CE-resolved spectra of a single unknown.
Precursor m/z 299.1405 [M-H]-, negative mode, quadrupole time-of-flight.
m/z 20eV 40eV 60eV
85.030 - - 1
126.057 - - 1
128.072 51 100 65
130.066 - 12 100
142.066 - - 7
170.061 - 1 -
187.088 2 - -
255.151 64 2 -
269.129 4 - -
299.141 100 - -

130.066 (C9H8N-) becomes the base peak at high energy, while 299.141 (C17H19N2O3-) holds that role at low energy.
- Top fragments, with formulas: 255.151 C16H19N2O-; 130.066 C9H8N-; 128.072 C6H10NO2-
- Molecular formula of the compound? C17H20N2O3
- SMILES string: c1c(C)c2ccccc2n1CC(=O)N1CCC(C)(C(=O)O)C1
